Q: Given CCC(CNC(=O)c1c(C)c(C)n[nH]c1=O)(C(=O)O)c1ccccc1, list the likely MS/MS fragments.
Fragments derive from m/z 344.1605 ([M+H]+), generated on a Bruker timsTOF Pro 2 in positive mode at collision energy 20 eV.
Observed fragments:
(131.0864,6)
(148.1130,4)
(150.0668,2)
(151.0516,19)
(168.0778,49)
(169.0747,5)
(180.0776,55)
(280.1452,12)
(298.1560,100)
(326.1509,15)
(344.1612,3)
Ion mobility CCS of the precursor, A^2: 175.9
